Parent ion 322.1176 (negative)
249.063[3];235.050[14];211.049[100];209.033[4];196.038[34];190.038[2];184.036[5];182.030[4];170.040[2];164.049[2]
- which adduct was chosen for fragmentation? [M-H]-
- Formula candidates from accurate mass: C16H16F3N3O (+1.0 ppm), C8H20F3N5O3S (+3.0 ppm), C12H18N7O2P (-3.4 ppm), C13H20F3N3OS (-9.4 ppm), C12H23Cl2N5O (-9.6 ppm); 43 CHNOPSFCl formulas within 10 ppm
- Which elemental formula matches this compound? C16H16F3N3O
- Precursor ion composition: C16H15F3N3O-
- Top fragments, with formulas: 235.050 C12H6F3N2-; 211.049 C10H6F3N2-; 196.038 C10H5F3N-
- Proposed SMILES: c1cc(N2CC(C)C(C(N)=O)C2)c2ccc(C(F)(F)F)cc2n1
- Instrument: Bruker timsTOF Pro 2
- Energy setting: 60 eV
- CCS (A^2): 175.1
